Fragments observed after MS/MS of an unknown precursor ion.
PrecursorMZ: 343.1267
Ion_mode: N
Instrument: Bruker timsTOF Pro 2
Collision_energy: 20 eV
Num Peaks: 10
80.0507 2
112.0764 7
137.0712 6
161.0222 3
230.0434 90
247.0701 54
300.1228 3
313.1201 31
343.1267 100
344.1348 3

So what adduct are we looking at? [M-H]-
Neutral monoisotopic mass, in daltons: 344.1348
Which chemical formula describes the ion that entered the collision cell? C16H18F3N2O3-
Q: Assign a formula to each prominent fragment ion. 313.1201 C15H16F3N2O2-, 247.0701 C10H10F3N2O2-, 230.0434 C10H7F3NO2-
Assignment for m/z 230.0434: C10H7F3NO2-
What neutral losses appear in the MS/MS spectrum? CH2O (formaldehyde) to 313.1201
Neutral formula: C16H19F3N2O3
Rings/DBs: 7
Substructures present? alcohol, urea, benzene ring, trifluoromethyl
Structure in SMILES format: CC(NC(=O)NC1C=CC(CO)C1)c1ccc(OC(F)(F)F)cc1
